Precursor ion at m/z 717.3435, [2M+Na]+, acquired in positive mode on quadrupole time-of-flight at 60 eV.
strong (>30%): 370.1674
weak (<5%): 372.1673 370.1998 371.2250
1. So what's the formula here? C17H25N5OS
2. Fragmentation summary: 370.1674 C17H25N5NaOS+
